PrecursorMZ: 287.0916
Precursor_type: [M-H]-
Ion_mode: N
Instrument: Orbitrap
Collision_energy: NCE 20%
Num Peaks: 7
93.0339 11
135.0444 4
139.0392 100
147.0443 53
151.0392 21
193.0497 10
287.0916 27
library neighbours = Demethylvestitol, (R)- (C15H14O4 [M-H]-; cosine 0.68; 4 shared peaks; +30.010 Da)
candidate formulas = C11H17ClN4O3 (-0.1 ppm), C11H16F4O4 (+1.4 ppm), C9H13FN6O4 (+2.2 ppm), C16H16O5 (-3.1 ppm); 18 CHNOPSFCl formulas within 5 ppm
formula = C16H16O5
fragments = 193.0497 C10H9O4-, 151.0392 C8H7O3-, 147.0443 C9H7O2-, 139.0392 C7H7O3-, 93.0339 C6H5O-
class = Linear 1,3-diarylpropanoids
np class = Shikimates and Phenylpropanoids > Flavonoids > Chalcones
name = Loureirin D
smiles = COc1cc(O)cc(O)c1CCC(=O)c1ccc(O)cc1
